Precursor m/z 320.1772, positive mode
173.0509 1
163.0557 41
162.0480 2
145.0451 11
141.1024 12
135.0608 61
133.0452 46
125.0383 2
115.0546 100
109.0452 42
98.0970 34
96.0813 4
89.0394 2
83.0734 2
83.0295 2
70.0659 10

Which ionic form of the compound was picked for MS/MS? [M+H]+. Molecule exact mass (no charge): 319.1696. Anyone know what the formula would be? C17H22FN3O2. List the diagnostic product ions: 109.0452 = fluorobenzyl. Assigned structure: CC(NC(=O)NC1CCN(C)CC1)c1cc2cc(F)ccc2o1. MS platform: Bruker timsTOF Pro 2. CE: 60 eV. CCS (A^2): 178.5.
